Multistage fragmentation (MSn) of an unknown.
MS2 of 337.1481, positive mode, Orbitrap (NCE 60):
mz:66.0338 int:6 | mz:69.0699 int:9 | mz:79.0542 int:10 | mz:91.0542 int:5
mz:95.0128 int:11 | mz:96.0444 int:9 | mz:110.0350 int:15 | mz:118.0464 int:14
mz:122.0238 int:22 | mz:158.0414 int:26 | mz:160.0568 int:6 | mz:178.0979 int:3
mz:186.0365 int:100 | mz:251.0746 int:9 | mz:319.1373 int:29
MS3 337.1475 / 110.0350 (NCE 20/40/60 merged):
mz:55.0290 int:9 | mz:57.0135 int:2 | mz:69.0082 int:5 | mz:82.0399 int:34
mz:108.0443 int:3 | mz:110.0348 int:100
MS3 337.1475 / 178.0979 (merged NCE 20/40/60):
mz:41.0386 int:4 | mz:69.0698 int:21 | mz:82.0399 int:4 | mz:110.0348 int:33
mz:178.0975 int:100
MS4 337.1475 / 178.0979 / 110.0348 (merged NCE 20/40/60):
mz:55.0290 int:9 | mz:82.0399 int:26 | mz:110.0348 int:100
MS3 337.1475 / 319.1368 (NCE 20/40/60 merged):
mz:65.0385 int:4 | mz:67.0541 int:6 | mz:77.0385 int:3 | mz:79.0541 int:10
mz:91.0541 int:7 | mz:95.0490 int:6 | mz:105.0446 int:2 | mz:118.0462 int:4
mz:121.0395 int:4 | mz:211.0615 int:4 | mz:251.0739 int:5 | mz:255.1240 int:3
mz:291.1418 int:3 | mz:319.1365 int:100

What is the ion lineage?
C16H19F2N4O2+, minus C12H15F2NO gives C4H4N3O+
C16H19F2N4O2+, minus C7H7F2NO gives C9H12N3O+, minus C5H8 gives C4H4N3O+
C16H19F2N4O2+, minus H2O gives C16H17F2N4O+
{"adduct": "[M+H]+", "formula": "C16H18F2N4O2", "smiles": "O=C(Nc1cc(C2CCCC2)[nH]n1)c1ccc(OCC(F)F)nc1", "name": "N-(5-cyclopentyl-1H-pyrazol-3-yl)-6-(2,2-difluoroethoxy)pyridine-3-carboxamide"}
